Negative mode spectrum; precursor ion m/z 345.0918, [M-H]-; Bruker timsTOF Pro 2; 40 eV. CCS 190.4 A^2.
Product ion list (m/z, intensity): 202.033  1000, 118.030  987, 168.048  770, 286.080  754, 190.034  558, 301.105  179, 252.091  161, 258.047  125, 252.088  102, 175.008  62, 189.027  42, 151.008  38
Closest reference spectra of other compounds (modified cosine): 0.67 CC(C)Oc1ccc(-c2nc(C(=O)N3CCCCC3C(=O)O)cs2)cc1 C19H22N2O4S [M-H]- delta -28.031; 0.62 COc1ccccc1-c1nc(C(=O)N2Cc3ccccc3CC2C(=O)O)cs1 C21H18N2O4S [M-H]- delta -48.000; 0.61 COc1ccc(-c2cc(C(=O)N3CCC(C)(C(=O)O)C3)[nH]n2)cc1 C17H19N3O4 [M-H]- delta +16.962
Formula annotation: C17H18N2O4S
What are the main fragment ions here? 286.080 C15H14N2O2S-; 202.033 C11H8NOS-; 118.030 C7H4NO-
Structural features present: carboxylic acid, amide, methoxy, benzene ring, piperidine, thiazole
Structure, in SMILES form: COc1ccc(-c2ncc(C(=O)N3CCCCC3C(=O)O)s2)cc1
